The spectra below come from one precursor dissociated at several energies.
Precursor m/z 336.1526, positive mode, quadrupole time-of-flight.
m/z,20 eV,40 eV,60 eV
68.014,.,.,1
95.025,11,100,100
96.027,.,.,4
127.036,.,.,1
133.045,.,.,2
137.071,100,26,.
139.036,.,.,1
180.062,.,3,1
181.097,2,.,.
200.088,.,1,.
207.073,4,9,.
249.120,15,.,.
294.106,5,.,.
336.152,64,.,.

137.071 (C7H9N2O+) rules the low-energy spectrum, and 95.025 (C4H3N2O+) rules the high-energy one.
Precursor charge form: [M+H]+. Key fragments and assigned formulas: 137.071 C7H9N2O+, 95.025 C4H3N2O+. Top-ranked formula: C17H19F2N3O2. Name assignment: 2-(3,4-difluorophenyl)-4-[1-(propan-2-yl)-1H-pyrazole-4-carbonyl]morpholine. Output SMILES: CC(C)n1cc(C(=O)N2CCOC(c3ccc(F)c(F)c3)C2)cn1.
